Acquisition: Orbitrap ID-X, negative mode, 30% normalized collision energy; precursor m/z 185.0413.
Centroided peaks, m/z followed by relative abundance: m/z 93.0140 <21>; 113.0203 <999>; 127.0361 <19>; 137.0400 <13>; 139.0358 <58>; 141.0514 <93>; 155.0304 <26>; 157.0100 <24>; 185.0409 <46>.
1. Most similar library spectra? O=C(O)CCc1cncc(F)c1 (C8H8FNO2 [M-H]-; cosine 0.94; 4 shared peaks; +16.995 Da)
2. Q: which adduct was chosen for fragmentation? [M-H]-
3. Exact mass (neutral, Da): 186.0492
4. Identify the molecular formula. C9H8F2O2
5. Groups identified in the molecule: carboxylic acid; benzene ring; aryl fluoride
6. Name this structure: 3,4-Difluorohydrocinnamic acid
7. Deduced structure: O=C(O)CCc1ccc(F)c(F)c1
